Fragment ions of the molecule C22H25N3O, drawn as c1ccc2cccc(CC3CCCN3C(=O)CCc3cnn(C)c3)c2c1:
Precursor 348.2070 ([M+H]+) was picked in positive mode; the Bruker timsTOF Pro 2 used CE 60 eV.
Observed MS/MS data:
m/z | 95.061 | 141.070 | 70.066 | 109.077 | 165.070 | 137.071 | 167.085 | 115.054 | 153.070 | 68.050 | 110.084 | 152.062 | 83.060 | 180.094 | 96.059 | 179.084
RelativeIntensity | 100 | 58 | 49 | 13 | 12 | 11 | 10 | 9 | 8 | 7 | 6 | 4 | 3 | 3 | 2 | 2
ion | C5H7N2+ | C11H9+ | C4H8N+ | C6H9N2+ | C13H9+ | C7H9N2O+ | C13H11+ | - | C12H9+ | C4H6N+ | C6H10N2+ | C12H8+ | C4H7N2+ | C14H12+ | C6H8O+ | C14H11+
CCS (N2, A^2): 176.3
